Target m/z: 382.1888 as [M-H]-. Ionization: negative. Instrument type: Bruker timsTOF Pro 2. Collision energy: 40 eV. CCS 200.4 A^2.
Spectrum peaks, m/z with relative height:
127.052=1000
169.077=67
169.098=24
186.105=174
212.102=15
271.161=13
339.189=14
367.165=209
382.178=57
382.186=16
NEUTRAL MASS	383.1957
NEUTRAL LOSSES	CH3 (a methyl radical) to 367.165
FORMULA	C20H25N5O3
GROUPS	amide; imide; urea; benzene ring; pyrazole
SMILES	CC1(C)NC(=O)N(CCCC(=O)NCCc2cnn(-c3ccccc3)c2)C1=O
